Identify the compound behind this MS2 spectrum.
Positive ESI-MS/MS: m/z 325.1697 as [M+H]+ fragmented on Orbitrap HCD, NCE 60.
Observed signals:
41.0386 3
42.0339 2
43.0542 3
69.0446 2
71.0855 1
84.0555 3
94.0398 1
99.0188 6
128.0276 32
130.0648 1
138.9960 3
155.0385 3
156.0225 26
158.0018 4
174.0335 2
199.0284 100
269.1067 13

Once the [M+H]+ adduct is accounted for, M = 325.1697 - 1.0073 = 324.1624 Da.
Candidates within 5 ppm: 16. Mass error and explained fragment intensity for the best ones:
C15H24N4O2S +1.3 ppm, 99%
C14H26ClFN2O3 +2.5 ppm, 94%
C13H26FN2O4P +3.1 ppm, 96%
Tied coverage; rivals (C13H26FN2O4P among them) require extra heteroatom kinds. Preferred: C15H24N4O2S, +1.3 ppm, RDBE 6.
Fragment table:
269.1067 C11H17N4O2S+, loss of butene (C4H8)
199.0284 C6H7N4O2S+, loss of C9H18
155.0385 C5H7N4S+, loss of C10H18O2
43.0542 C3H7+, loss of C12H18N4O2S
Substructure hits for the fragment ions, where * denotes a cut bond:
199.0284 *Sc1nc2c(c(=O)[nH]c(=O)n2C)n1*
Verdict: CCCCCn1c(SC(C)CC)nc2c1c(=O)[nH]c(=O)n2C (formula C15H24N4O2S).
